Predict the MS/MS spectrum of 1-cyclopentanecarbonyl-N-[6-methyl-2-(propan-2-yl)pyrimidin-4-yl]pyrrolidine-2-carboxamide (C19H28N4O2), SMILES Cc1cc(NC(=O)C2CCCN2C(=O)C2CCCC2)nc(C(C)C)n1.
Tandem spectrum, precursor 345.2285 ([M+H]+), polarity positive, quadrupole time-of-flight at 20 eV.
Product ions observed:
intense (30-100%): [152.119 [C8H14N3+],345.229 [C19H29N4O2+],194.119 [C11H16NO2+]]
moderate (5-30%): [166.124 [C10H16NO+]]
